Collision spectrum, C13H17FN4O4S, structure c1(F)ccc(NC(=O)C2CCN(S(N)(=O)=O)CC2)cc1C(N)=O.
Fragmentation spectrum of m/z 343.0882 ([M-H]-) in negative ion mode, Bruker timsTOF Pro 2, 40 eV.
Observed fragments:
s (> 30 %): 264.1155 [C13H15FN3O2-] | m (5–30 %): 77.9661 [NO2S-], 110.0417 [C6H5FN-], 153.0463, 221.1098 [C12H14FN2O-]
